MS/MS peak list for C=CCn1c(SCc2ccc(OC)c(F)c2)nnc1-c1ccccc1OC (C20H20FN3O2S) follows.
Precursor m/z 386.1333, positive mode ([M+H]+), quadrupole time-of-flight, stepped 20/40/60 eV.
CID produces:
dominant, > 30 %: 139.0560 [C8H8FO+] 386.1343 [C20H21FN3O2S+] | intermediate, 5–30 %: 77.0386 [C6H5+] 105.0338 [C7H5O+] | minor, ≤ 5 %: 96.0372 [C6H5F+] 109.0453 [C7H6F+] 262.1015
Collision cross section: 186.0
